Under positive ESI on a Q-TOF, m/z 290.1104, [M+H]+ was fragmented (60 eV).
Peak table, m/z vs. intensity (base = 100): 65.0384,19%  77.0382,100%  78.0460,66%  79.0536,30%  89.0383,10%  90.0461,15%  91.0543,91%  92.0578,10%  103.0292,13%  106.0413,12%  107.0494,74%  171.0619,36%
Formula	C15H13F2N3O
Precursor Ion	C15H14F2N3O+
Smiles	N#Cc1ccnc(NCc2cccc(OCC(F)F)c2)c1
Name	2-({[3-(2,2-difluoroethoxy)phenyl]methyl}amino)pyridine-4-carbonitrile
